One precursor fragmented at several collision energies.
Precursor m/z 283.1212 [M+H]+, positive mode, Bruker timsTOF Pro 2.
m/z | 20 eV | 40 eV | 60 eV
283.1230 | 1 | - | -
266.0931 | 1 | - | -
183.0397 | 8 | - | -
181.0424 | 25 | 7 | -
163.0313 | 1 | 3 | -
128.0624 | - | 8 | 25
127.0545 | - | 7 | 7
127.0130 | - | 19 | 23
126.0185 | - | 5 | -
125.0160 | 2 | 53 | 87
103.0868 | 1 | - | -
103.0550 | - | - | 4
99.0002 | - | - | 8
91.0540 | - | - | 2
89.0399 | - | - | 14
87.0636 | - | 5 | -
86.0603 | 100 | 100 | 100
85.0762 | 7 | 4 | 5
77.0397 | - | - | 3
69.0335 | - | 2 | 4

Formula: C14H19ClN2O2
Smiles: NC(=O)CCCNC(=O)CCCc1ccc(Cl)cc1
